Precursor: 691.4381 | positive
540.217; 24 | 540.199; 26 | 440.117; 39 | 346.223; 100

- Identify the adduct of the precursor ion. [2M+H]+
- Monoisotopic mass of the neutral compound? 345.2165
- Which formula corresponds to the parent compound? C18H27N5O2
- What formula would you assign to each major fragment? 346.223 C18H28N5O2+
- MS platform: Bruker timsTOF Pro 2
- CE: stepped 20/40 eV
- CCS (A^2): 283.4
